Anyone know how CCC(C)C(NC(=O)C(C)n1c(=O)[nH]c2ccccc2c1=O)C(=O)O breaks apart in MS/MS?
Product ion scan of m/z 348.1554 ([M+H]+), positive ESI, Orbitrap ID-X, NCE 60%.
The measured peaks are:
86.0961:8[C5H12N+] 146.0235:100[C8H4NO2+] 189.0659:29[C10H9N2O2+]
